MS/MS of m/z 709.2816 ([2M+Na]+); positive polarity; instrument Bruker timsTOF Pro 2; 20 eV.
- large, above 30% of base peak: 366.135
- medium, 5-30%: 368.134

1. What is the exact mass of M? 343.1453
2. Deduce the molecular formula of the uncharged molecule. C16H25NO5S
